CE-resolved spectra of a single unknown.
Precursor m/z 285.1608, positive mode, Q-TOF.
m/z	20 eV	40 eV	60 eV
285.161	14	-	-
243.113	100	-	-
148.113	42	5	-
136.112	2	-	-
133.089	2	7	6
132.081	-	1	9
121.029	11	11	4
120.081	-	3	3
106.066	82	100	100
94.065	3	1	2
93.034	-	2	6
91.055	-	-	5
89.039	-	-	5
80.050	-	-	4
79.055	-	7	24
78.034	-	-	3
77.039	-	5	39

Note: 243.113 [C14H15N2O2+] is the top peak at low CE, replaced by 106.066 [C7H8N+] once the energy is high.
1. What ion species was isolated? [M+H]+
2. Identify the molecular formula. C17H20N2O2
3. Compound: 3-hydroxy-N-({3-[(propan-2-yl)amino]phenyl}methyl)benzamide
4. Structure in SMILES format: CC(C)Nc1cccc(CNC(=O)c2cccc(O)c2)c1
